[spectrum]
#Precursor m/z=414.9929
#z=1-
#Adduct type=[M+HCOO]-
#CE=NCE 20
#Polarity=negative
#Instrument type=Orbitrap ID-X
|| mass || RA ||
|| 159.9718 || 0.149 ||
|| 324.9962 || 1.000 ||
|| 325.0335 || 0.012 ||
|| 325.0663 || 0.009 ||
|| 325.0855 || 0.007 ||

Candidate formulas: C15H12Cl2N2O3S (+0.3 ppm), C11H2ClF3N8O2 (+1.5 ppm), C17H5F2N2O4P (-2.2 ppm); 89 CHNOPSFCl formulas within 5 ppm
Which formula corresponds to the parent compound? C15H12Cl2N2O3S
Peak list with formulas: 324.9962 C14H11Cl2N2OS-
How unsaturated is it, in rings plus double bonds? 10
What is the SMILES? O=C(NCC1CN(c2ccc(Cl)c(Cl)c2)C(=O)O1)c1cccs1
